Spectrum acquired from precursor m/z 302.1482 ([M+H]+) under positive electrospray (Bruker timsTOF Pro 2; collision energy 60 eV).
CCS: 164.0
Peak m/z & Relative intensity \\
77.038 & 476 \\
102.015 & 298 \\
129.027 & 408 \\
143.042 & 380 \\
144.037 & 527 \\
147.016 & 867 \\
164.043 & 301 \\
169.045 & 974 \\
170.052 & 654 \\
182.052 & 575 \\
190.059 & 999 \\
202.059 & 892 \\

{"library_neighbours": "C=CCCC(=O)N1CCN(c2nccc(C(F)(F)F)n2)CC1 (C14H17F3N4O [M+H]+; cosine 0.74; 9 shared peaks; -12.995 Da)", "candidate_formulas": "C14H18F3N3O (+2.4 ppm), C11H20ClN7O (-2.9 ppm), C10H25Cl2N5O (-8.9 ppm); 30 CHNOPSFCl formulas within 10 ppm", "formula": "C14H18F3N3O", "groups": "pyrimidine; trifluoromethyl", "smiles": "FC(F)(F)c1ccnc(NC2CCOC3(CCCC3)C2)n1"}
